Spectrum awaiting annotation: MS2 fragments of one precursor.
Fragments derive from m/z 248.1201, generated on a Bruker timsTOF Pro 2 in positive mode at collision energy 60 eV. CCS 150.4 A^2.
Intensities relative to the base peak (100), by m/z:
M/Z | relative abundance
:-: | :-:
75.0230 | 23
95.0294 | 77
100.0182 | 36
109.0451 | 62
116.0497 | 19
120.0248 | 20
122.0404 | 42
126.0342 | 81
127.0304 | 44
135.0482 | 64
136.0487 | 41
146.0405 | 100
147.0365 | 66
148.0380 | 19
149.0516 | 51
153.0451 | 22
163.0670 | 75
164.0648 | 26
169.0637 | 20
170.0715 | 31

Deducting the [M+H]+ adduct from the precursor gives 248.1201 - 1.0073 = 247.1128 Da.
Formula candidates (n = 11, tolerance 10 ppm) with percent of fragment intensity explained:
C10H15F2N3O2 -1.7 ppm, 30%
C13H14FN3O +3.0 ppm, 91%
C13H17N3S -6.0 ppm, 30%
C16H13N3 +7.6 ppm, 30%
C6H11F2N9 +9.2 ppm, 90%
Tie-break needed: C13H14FN3O = C6H11F2N9 on fragment coverage. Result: C13H14FN3O (+3.0 ppm, RDBE 8).
Top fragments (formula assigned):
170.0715 C10H8N3+, loss of C3H7FO
153.0451 C10H5N2+, loss of C3H10FNO
149.0516 C8H6FN2+, loss of C5H9NO
147.0365 C8H4FN2+, loss of C5H11NO
109.0451 C7H6F+, loss of C6H9N3O; fluorobenzyl
Answer: C13H14FN3O, CC1CN(c2ncnc3cccc(F)c23)CCO1
